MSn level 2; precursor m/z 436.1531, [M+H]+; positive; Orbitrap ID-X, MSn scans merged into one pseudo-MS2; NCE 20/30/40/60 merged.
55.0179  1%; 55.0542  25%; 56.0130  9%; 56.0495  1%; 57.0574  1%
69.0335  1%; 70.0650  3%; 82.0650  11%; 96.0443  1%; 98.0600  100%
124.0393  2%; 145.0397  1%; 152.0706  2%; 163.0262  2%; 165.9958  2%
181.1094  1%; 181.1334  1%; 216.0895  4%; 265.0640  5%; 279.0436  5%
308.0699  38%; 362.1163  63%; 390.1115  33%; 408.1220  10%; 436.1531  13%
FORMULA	C20H25N3O6S
FRAGMENTS	390.1115 C18H20N3O5S+; 362.1163 C17H20N3O4S+; 308.0699 C13H14N3O4S+; 98.0600 C5H8NO+; 55.0542 C4H7+
NEUTRAL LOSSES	C2H6O (ethanol) to 390.1115
DIAGNOSTIC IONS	70.0650 = pyrrolinium (proline/pyrrolidine immonium)
SMILES	c1c(S(=O)(=O)N2CCC(C(=O)OCC)CC2)ccc2onc(C(=O)N3CCCC3)c12
NAME	ETHYL 1-{[3-(PYRROLIDINE-1-CARBONYL)-1,2-BENZOXAZOL-5-YL]SULFONYL}PIPERIDINE-4-CARBOXYLATE
